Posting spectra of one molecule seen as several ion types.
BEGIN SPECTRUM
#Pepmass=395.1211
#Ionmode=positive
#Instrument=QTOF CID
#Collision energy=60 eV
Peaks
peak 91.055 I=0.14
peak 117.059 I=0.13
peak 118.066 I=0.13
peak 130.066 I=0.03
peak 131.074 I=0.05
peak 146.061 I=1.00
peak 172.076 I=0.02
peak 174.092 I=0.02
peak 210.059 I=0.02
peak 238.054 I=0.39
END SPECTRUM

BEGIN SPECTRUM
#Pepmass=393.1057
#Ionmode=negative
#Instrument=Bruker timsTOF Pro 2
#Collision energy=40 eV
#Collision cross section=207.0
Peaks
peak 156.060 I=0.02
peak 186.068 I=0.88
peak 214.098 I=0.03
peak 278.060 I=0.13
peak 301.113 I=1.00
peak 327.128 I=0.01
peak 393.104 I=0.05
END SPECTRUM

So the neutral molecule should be 394.1138 from 395.1211 as [M+H]+, 394.1130 from 393.1057 as [M-H]-.
Formula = C17H22N4O3S2
Fragments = from the [M-H]- precursor, 301.113 C15H17N4OS-
Smiles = Cc1cc(N2CCCS2(=O)=O)ccc1C(=O)Nc1nnc(C(C)(C)C)s1
